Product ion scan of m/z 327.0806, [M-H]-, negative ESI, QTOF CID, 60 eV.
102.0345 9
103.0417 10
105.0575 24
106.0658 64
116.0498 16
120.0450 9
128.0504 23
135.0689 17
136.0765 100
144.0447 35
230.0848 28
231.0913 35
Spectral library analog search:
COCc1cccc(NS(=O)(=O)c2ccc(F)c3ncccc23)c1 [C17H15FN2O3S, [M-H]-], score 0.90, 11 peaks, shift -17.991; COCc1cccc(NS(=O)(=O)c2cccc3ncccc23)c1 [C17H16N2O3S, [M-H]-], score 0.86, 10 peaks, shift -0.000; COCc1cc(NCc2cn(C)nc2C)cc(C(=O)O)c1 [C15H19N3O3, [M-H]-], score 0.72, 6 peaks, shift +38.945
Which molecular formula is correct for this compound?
C17H16N2O3S
Main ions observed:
136.0765 C8H10NO-; 128.0504 C9H6N-; 106.0658 C7H8N-
Putative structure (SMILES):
COCc1cccc(NS(=O)(=O)c2ccc3ncccc3c2)c1
